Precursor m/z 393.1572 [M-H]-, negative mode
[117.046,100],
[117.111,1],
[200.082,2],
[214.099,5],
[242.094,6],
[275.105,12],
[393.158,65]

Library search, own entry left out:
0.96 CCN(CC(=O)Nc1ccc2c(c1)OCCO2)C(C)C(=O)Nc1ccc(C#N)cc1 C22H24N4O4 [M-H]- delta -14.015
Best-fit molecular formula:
C21H22N4O4
Give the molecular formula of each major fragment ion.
275.105 C14H15N2O4-, 242.094 C13H12N3O2-, 117.046 C7H5N2-
Does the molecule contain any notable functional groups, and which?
amide, tertiary amine, nitrile, benzene ring
Inferred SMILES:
CCN(CC(=O)Nc1cccc(C#N)c1)CC(=O)Nc1ccc2c(c1)OCCO2
Instrument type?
Bruker timsTOF Pro 2
CE:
20 eV
Collision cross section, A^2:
200.9
